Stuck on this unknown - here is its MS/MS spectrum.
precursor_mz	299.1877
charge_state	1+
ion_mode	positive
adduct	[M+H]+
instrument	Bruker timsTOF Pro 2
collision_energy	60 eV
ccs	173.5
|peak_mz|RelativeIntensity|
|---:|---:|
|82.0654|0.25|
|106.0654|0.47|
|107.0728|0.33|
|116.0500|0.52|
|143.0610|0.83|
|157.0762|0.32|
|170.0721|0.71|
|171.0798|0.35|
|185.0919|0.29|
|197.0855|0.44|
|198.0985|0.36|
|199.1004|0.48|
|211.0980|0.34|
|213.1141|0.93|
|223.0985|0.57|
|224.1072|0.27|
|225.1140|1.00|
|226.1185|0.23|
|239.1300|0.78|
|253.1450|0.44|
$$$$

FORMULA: C17H22N4O
SMILES: COC1CCCN(c2cc(N(C)c3ccccc3)ncn2)C1
